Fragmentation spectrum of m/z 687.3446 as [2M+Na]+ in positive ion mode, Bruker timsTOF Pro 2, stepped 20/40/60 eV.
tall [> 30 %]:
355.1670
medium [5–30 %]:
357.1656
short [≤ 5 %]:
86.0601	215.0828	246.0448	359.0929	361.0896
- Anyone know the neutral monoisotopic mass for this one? 332.1770
- Molecular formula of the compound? C15H28N2O4S
- Rings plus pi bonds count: 3
- 2D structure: CN(C(=O)CC1(O)CCCCC1)C1CCN(S(C)(=O)=O)CC1
